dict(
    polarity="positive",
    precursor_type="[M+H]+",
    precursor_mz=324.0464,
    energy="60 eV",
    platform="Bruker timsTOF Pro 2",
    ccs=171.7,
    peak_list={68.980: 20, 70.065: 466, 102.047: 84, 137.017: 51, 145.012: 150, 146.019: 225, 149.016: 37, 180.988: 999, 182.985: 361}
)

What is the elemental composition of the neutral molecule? C15H14ClNO3S
Canonical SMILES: O=C(O)C1CCCN1C(=O)Cc1csc2ccc(Cl)cc12
